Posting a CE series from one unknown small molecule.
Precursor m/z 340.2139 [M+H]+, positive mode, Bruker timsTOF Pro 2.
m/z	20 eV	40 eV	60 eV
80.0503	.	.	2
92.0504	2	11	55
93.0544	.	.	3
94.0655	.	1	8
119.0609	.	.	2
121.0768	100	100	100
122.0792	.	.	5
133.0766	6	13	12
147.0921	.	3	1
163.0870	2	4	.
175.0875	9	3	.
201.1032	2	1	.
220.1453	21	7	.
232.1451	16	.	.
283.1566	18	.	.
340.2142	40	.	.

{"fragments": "283.1566 C16H19N4O+, 232.1451 C13H18N3O+, 220.1453 C12H18N3O+, 133.0766 C8H9N2+, 121.0768 C7H9N2+, 92.0504 C6H6N+", "formula": "C19H25N5O", "smiles": "Cc1ccnc(NCC2CCC(=O)N(C3CC3)C2c2cnn(C)c2)c1"}
